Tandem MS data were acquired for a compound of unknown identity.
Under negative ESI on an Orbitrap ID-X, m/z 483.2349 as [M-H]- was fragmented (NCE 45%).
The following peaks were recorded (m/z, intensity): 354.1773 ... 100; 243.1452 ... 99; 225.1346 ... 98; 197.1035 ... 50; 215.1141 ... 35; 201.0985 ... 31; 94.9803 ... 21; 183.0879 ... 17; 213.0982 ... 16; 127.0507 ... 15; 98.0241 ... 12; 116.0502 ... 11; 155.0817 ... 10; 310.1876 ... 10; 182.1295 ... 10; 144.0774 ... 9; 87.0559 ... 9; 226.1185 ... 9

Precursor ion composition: C24H31N6O5-. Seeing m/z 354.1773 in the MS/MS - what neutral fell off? C9H7N. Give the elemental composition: C24H32N6O5. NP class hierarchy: Amino acids and Peptides / Oligopeptides. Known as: Segetalin b. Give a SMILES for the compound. CC1NC(=O)C(Cc2c[nH]c3ccccc23)NC(=O)C(C)NC(=O)C(C(C)C)NC(=O)CNC1=O.
